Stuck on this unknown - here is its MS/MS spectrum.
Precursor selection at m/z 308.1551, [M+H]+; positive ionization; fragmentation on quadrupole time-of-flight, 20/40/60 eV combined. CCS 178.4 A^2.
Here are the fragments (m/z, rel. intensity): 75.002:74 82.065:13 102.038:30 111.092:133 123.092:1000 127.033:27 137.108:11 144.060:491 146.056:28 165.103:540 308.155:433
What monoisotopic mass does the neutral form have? 307.1467. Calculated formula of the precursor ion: C14H22N5OS+. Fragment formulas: 165.103 C9H13N2O+, 144.060 C5H10N3S+, 123.092 C7H11N2+. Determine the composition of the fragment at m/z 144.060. C5H10N3S+. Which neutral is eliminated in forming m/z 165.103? C5H9N3S. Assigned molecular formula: C14H21N5OS. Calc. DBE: 7. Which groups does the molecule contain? amide; pyrazole. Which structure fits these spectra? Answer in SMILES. Cc1nn(C)c(C)c1CCC(=O)Nc1nnc(C(C)C)s1.
